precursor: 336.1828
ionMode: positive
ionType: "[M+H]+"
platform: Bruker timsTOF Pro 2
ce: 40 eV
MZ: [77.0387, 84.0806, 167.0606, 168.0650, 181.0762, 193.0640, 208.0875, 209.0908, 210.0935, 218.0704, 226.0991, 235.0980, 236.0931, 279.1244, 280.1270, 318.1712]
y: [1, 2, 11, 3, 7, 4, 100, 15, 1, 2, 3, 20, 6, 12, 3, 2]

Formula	C19H21N5O
Groups	amide; secondary amine; benzene ring; pyridine; piperazine; pyrazole
Smiles	Cc1nn(-c2ccccc2)c2nc(C(=O)N3CCNC(C)C3)ccc12
